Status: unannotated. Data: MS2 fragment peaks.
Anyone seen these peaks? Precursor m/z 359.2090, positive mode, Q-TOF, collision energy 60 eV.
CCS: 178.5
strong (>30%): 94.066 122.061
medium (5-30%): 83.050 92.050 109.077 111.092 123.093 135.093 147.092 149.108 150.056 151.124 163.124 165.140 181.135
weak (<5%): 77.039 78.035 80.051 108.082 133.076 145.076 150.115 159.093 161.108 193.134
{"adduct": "[M+H]+", "formula": "C19H26N4O3", "smiles": "Cc1ccn(CC(=O)NCC2CCOC2c2c(C)nn(C)c2C)c(=O)c1"}
